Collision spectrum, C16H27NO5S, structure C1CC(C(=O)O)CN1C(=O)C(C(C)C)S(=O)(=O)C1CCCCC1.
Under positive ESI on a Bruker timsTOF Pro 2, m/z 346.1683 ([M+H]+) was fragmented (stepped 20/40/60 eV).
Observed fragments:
dominant: 98.0603 [C5H8NO+] / 116.0708 [C5H10NO2+] / 182.1181 [C10H16NO2+] / 184.0972 [C9H14NO3+] / 200.1284 [C10H18NO3+] / 346.1687 [C16H28NO5S+]
intermediate: 69.0337 [C4H5O+] / 70.0655 [C4H8N+] / 162.0225 [C5H8NO3S+] / 199.1207 [C10H17NO3+] / 246.0799 [C10H16NO4S+] / 264.0896 [C10H18NO5S+]
minor: 83.0858 [C6H11+] / 136.1129 [C9H14N+] / 142.0503 [C6H8NO3+] / 166.0861 [C9H12NO2+]
